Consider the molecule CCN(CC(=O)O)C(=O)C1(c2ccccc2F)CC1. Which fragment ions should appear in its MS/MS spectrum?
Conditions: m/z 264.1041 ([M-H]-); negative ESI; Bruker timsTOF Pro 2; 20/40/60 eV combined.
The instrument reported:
large [over 30%]: m/z 95.0302 [C6H4F-]; 102.0348; 124.0769 [C7H10NO-]; 191.0751 [C11H10FNO-]; 192.0832 [C11H11FNO-]; 220.1145 [C13H15FNO-]; 264.1035 [C14H15FNO3-]
medium [5 to 30%]: m/z 75.0238 [C6H3-]; 148.0336 [C9H5FO-]; 168.0452 [C11H6NO-]; 170.0616 [C11H8NO-]; 172.0769 [C11H10NO-]; 178.0674 [C10H9FNO-]; 198.0916 [C13H12NO-]; 200.1094
small [up to 5%]: m/z 115.0552 [C9H7-]; 149.0779; 182.0960 [C13H12N-]
